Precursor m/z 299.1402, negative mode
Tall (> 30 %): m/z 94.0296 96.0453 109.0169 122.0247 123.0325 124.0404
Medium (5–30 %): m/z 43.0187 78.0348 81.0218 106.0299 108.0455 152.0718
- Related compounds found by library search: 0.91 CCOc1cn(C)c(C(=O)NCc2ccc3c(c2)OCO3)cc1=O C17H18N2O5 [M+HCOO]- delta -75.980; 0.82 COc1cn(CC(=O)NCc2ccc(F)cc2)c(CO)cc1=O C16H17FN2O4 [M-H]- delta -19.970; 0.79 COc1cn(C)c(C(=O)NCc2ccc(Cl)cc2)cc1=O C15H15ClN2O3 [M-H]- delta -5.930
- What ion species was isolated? [M-H]-
- What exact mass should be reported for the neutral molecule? 300.1474
- Formula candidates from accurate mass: C17H20N2O3 (+0.3 ppm), C10H20N8OS (-2.0 ppm), C14H24ClF3O (+2.3 ppm), C13H24F3O2P (+2.9 ppm); 15 CHNOPSFCl formulas within 5 ppm
- So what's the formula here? C17H20N2O3
- Which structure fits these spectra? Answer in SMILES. CCOc1cn(C)c(C(=O)Nc2ccccc2CC)cc1=O
- Instrument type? Orbitrap ID-X
- Which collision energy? NCE 60%
